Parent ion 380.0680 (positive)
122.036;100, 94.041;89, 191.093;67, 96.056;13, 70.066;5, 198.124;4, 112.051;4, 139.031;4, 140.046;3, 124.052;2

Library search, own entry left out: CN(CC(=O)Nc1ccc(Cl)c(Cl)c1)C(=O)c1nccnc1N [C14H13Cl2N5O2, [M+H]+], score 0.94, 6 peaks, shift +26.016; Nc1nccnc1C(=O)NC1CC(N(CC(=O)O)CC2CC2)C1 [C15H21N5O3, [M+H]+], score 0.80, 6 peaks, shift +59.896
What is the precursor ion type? [M+H]+
Candidate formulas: C16H15Cl2N5O2 (+1.2 ppm), C14H13F4N3O3S (-1.7 ppm), C14H11ClFN7O3 (+3.0 ppm), C13H19FN3O3PS2 (+4.7 ppm), C9H13F4N5O5S (+8.9 ppm); 159 CHNOPSFCl formulas within 10 ppm
Molecular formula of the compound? C16H15Cl2N5O2
Assign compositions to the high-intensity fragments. 191.093 C9H11N4O+, 122.036 C5H4N3O+, 96.056 C4H6N3+, 94.041 C4H4N3+, 70.066 C4H8N+
Any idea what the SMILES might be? Nc1nccnc1C(=O)N1CCCC1C(=O)Nc1cc(Cl)cc(Cl)c1
Which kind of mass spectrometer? Bruker timsTOF Pro 2
CE: 40 eV
CCS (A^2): 188.8
